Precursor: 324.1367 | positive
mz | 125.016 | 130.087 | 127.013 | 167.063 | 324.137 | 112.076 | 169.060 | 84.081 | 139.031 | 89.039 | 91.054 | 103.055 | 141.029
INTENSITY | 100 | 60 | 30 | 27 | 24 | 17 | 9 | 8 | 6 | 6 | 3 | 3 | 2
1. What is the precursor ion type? [M+H]+
2. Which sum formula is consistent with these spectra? C17H22ClNO3
3. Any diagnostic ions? 125.016 = chlorobenzyl, 91.054 = benzyl/tropylium, 84.081 = tetrahydropyridinium (piperidine type)
4. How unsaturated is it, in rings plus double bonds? 7
5. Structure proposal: CC(C)C(C(=O)N1CCC(C(=O)O)CC1)c1cccc(Cl)c1
6. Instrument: Bruker timsTOF Pro 2
7. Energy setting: 20/40/60 eV combined
8. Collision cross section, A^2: 175.3
